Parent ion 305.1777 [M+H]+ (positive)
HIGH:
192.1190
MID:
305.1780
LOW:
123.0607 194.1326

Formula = C16H21FN4O
Rdbe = 8
Smiles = CN(C)c1noc(CN(CCc2cccc(F)c2)C2CC2)n1
Instrument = Bruker timsTOF Pro 2
Collision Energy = 20 eV
Ccs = 167.4
